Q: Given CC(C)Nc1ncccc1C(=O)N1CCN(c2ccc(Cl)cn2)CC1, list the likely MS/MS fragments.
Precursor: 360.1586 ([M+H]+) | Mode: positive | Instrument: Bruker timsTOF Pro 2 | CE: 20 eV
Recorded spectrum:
121.041	5
145.077	6	C9H9N2+
163.087	87	C9H11N2O+
318.113	12	C15H17ClN5O+
360.159	100	C18H23ClN5O+
